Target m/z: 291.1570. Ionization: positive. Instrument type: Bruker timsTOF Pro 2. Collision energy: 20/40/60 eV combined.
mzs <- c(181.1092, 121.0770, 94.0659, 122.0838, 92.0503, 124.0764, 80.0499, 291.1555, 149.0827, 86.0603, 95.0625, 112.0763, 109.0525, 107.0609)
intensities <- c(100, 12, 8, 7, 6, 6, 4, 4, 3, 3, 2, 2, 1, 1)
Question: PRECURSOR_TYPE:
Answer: [M+H]+
Question: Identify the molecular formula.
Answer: C13H18N6O2
Question: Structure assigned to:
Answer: 3-cyclopropyl-5-{[(3S,4S)-3-methoxy-4-(1H-1,2,3-triazol-4-yl)pyrrolidin-1-yl]methyl}-1,2,4-oxadiazole
Question: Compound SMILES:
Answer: COC1CN(Cc2nc(C3CC3)no2)CC1c1c[nH]nn1
